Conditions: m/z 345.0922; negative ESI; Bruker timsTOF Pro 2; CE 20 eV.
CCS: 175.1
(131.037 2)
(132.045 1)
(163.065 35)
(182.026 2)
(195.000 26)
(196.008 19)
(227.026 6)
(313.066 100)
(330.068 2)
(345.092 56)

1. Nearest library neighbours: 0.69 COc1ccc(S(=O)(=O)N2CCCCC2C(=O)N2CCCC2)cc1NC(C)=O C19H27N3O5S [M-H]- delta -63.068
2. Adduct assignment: [M-H]-
3. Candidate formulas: C17H18N2O4S (+2.2 ppm), C14H25ClF2OS2 (-2.5 ppm), C19H20Cl2N2 (-2.5 ppm), C11H19N6O3PS (+5.1 ppm), C10H10F4N10 (-9.0 ppm); 94 CHNOPSFCl formulas within 10 ppm
4. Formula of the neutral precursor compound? C17H18N2O4S
5. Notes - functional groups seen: amide; methoxy; aniline nitrogen; sulfonamide; benzene ring
6. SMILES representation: COc1cc(S(=O)(=O)N2CCc3ccccc32)ccc1NC(C)=O
